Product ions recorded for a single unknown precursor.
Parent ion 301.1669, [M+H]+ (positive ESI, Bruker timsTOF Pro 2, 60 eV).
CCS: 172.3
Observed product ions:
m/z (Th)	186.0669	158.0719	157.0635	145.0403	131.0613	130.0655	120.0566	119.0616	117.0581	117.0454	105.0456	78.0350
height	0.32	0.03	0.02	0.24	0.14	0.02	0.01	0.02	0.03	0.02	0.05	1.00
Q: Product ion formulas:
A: 186.0669 C10H8N3O+, 145.0403 C8H5N2O+, 78.0350 C5H4N+
Q: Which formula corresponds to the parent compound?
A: C16H20N4O2
Q: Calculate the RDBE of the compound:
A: 9
Q: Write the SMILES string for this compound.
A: Cc1c(C(=O)N2CCOC(C)(C)C2)cnn1-c1ccccn1
